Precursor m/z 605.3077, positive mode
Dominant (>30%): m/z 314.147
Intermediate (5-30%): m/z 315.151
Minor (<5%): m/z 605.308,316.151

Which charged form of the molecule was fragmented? [2M+Na]+
Monoisotopic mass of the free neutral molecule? 291.1583
Which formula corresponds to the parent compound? C15H21N3O3
Fragmentation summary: 314.147 C15H21N3NaO3+
Instrument: Bruker timsTOF Pro 2
Collision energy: 20 eV
CCS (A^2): 236.8
